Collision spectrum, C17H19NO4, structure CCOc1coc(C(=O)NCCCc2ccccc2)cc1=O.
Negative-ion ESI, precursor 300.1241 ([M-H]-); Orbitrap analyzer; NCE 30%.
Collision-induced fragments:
139.0394 100
110.0004 52
82.0054 9
111.0447 2
